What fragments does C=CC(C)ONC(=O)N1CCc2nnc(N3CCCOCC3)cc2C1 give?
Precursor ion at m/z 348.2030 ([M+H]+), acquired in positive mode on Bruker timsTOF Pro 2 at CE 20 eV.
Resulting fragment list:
strong (>30%): 277.1536 293.1485 348.2034
medium (5-30%): 233.1399 279.1462
weak (<5%): 235.1553
Ion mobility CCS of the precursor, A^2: 189.2
